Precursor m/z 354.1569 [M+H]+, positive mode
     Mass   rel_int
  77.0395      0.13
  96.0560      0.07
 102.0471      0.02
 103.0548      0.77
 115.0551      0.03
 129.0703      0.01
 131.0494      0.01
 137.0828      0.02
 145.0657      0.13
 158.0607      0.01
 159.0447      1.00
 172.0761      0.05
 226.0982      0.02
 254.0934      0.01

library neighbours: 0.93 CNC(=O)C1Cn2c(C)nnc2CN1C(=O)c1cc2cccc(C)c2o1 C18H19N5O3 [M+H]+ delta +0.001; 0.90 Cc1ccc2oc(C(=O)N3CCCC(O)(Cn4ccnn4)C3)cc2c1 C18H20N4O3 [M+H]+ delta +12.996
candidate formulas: C12H24ClF4N3O2 (+0.9 ppm), C18H19N5O3 (+2.4 ppm), C13H19F4N5O2 (+6.0 ppm), C11H24N5O6P (+9.1 ppm); 51 CHNOPSFCl formulas within 10 ppm
formula: C18H19N5O3
fragments: 172.0761 C11H10NO+; 159.0447 C10H7O2+; 103.0548 C8H7+; 96.0560 C4H6N3+; 77.0395 C6H5+
diagnostic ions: 77.0395 = phenyl
smiles: CNC(=O)C1Cn2c(C)nnc2CN1C(=O)c1cc2cc(C)ccc2o1
name: N,3-dimethyl-7-(5-methyl-1-benzofuran-2-carbonyl)-5H,6H,7H,8H-[1,2,4]triazolo[4,3-a]pyrazine-6-carboxamide
instrument: Bruker timsTOF Pro 2
collision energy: 60 eV
ccs: 188.1
